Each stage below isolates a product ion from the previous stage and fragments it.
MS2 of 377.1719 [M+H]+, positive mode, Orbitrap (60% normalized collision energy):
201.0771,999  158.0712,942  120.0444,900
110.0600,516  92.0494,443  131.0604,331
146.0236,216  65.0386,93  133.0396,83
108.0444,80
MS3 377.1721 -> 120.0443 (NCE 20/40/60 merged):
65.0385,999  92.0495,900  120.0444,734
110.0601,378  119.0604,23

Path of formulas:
C20H21N6O2+ -(C13H15N5O)-> C7H6NO+
Formula	C20H20N6O2
Smiles	O=C(NCc1cccnc1-n1ccnc1)Nc1cccc(C(=O)NC2CC2)c1
